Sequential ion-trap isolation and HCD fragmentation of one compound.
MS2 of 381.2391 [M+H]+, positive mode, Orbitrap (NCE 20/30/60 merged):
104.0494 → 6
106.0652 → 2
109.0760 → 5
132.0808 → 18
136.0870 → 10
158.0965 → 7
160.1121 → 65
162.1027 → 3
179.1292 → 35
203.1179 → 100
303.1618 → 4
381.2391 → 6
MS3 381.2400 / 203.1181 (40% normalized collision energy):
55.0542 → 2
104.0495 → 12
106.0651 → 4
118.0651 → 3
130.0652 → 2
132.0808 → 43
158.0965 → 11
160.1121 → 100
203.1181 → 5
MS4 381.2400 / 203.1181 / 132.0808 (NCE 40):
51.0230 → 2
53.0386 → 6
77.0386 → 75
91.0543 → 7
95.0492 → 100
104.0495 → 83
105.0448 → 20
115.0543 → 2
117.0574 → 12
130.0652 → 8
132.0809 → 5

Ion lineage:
C21H29N6O+, minus C9H14N4 gives C12H15N2O+, minus C3H5NO gives C9H10N+
Molecular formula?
C21H28N6O
2D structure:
Cc1nccc(N2CCN(C(=O)NC3CCCN(c4ccccc4)C3)CC2)n1
